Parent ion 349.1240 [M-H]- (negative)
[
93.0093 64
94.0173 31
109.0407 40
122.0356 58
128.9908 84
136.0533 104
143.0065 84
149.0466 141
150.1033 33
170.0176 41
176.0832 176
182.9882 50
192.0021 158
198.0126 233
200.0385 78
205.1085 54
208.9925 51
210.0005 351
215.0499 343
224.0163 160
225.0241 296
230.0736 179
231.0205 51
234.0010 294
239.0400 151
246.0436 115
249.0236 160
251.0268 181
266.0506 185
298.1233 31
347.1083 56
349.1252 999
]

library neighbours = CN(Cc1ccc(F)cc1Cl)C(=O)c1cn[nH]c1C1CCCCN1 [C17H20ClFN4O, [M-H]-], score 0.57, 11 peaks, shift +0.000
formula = C17H20ClFN4O
rdbe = 9
groups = amide, secondary amine, benzene ring, piperidine, pyrazole, aryl fluoride, aryl chloride
smiles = CN(Cc1ccc(Cl)c(F)c1)C(=O)c1cn[nH]c1C1CCCCN1
instrument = Bruker timsTOF Pro 2
collision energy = 40 eV
ccs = 186.3
